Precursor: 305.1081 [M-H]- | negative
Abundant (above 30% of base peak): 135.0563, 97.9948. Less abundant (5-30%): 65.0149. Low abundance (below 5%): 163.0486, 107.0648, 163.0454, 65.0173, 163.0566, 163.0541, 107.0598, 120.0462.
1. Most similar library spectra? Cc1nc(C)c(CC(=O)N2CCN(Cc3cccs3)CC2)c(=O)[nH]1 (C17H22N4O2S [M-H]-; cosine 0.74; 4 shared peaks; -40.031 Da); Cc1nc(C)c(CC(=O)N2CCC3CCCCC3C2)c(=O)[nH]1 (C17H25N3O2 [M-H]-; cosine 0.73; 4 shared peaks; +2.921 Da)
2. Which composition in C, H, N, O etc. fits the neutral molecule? C14H18N4O2S
3. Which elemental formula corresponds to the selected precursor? C14H17N4O2S-
4. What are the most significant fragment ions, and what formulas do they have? 135.0563 C7H7N2O-; 97.9948 C3H2N2S-
5. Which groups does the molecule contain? amide, thiazole, pyrimidine
6. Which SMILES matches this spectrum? Cc1nc(C)c(CC(=O)Nc2nc(C(C)C)cs2)c(=O)[nH]1
7. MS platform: Bruker timsTOF Pro 2
8. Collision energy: 60 eV
9. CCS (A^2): 177.6
